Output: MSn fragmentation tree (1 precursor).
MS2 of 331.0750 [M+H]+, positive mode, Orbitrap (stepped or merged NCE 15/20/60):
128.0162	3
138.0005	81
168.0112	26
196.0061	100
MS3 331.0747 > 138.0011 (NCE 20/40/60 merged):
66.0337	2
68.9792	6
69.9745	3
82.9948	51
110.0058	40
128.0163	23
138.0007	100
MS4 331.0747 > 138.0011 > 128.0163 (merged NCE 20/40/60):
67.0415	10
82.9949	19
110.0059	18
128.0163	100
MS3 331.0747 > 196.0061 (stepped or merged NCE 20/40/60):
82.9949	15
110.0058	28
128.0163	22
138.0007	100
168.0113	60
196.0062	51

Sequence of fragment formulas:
C16H15N2O4S+ -(C10H11NO3)-> C6H4NOS+
C16H15N2O4S+ -(C8H9NO)-> C8H6NO3S+
1. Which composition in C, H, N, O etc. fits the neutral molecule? C16H14N2O4S
2. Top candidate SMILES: C(Sc1ncccc1C(=O)O)C(=O)Nc1ccc(C(C)=O)cc1
